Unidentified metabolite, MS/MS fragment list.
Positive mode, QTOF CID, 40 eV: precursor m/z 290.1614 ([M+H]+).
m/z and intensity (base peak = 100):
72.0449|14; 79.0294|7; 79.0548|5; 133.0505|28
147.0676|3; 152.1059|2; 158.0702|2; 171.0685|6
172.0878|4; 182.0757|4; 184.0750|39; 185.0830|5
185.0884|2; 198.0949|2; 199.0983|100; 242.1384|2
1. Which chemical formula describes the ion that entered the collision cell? C14H20N5O2+
2. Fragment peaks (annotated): 199.0983 C11H11N4+; 185.0830 C10H9N4+; 172.0878 C10H10N3+; 171.0685 C9H7N4+; 133.0505 C6H5N4+; 79.0548 C6H7+; 79.0294 C4H3N2+; 72.0449 C3H6NO+
3. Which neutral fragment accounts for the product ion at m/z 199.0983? C3H9NO2
4. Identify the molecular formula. C14H19N5O2
5. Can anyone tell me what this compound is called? 2-[1-(3-cyanopyrazin-2-yl)-3-hydroxypiperidin-3-yl]-N,N-dimethylacetamide
6. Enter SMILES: CN(C)C(=O)CC1(O)CCCN(c2nccnc2C#N)C1
